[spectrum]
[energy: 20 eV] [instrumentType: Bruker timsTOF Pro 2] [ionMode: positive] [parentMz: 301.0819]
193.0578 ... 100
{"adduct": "[M+H]+", "candidate_formulas": "C13H14F2N2O2S (+0.7 ppm), C14H18FO2PS (-1.0 ppm), C8H10ClFN10 (-5.4 ppm), C14H17ClO5 (-6.1 ppm); 54 CHNOPSFCl formulas within 10 ppm", "formula": "C13H14F2N2O2S", "groups": "methoxy; benzene ring; pyrazole; aryl fluoride", "smiles": "COCCS(=O)Cc1ccn(-c2ccc(F)cc2F)n1"}
